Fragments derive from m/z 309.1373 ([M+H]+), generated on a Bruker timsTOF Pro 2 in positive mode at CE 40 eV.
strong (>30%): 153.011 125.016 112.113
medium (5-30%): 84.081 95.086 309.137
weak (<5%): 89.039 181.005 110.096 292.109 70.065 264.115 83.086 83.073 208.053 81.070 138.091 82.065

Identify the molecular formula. C16H21ClN2O2
Predicted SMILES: C1CC(C(C)N)CN(C(=O)C2Cc3cc(Cl)ccc3O2)C1
Structure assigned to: 1-[1-(5-chloro-2,3-dihydro-1-benzofuran-2-carbonyl)piperidin-3-yl]ethan-1-amine
